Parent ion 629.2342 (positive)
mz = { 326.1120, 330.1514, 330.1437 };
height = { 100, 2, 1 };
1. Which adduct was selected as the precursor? [2M+Na]+
2. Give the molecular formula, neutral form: C15H17N3O4
3. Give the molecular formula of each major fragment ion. 326.1120 C15H17N3NaO4+
4. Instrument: Bruker timsTOF Pro 2
5. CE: stepped 20/40/60 eV
6. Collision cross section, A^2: 233.5
